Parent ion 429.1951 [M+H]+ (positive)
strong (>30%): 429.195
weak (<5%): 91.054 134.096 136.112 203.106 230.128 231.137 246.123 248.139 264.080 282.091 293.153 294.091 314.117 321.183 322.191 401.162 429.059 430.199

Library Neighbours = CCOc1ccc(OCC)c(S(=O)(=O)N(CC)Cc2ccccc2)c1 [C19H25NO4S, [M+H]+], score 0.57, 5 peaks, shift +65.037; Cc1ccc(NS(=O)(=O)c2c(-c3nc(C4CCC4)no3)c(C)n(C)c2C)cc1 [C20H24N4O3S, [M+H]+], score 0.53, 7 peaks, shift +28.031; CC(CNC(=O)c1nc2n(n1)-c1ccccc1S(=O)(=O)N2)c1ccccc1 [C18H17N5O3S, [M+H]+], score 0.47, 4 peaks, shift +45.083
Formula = C22H28N4O3S
Precursor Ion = C22H29N4O3S+
Name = N-benzyl-5-(5-cyclobutyl-1,3,4-oxadiazol-2-yl)-N-ethyl-1,2,4-trimethyl-1H-pyrrole-3-sulfonamide
Smiles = S(=O)(=O)(c1c(C)c(-c2nnc(C3CCC3)o2)n(C)c1C)N(CC)Cc1ccccc1
Instrument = Orbitrap ID-X
Collision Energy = NCE 20%
